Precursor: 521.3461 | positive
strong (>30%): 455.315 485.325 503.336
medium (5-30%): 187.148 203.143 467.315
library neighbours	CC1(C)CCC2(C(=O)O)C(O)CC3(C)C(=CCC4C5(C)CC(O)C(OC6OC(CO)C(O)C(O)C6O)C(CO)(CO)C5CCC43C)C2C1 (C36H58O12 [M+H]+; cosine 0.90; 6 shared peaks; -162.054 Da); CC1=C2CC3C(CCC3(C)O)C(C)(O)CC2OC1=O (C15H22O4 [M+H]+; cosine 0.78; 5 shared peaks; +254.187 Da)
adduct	[M+H]+
neutral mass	520.3400
formula	C30H48O7
fragments	503.336 C30H47O6+; 485.325 C30H45O5+; 467.315 C30H43O4+; 455.315 C29H43O4+; 203.143 C14H19O+; 187.148 C14H19+
neutral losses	H2O (water) to 503.336; H4O2 (two waters) to 485.325
class	Lipids and lipid-like molecules > Prenol lipids
np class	Terpenoids; Triterpenoids
smiles	CC1(C)CCC2(C(=O)O)C(O)CC3(C)C(=CCC4C5(C)CC(O)C(O)C(CO)(CO)C5CCC43C)C2C1
name	Platicodigenin
main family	Campanulaceae
instrument	Orbitrap ID-X
collision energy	15% (normalized)
